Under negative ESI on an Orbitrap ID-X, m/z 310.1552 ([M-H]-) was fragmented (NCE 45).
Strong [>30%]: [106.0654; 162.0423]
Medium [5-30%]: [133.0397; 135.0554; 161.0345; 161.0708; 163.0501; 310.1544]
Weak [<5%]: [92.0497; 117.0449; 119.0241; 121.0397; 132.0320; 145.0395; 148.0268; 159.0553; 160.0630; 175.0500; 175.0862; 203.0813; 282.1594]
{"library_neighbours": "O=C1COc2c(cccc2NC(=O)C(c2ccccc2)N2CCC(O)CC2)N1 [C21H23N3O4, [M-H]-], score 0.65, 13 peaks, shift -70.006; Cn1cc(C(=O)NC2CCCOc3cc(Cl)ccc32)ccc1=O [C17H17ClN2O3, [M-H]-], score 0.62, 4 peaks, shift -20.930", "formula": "C18H21N3O2", "fragments": "163.0501 C8H7N2O2-; 162.0423 C8H6N2O2-; 106.0654 C7H8N-", "smiles": "CN(CCCNc1cccc2c1NC(=O)CO2)c1ccccc1"}
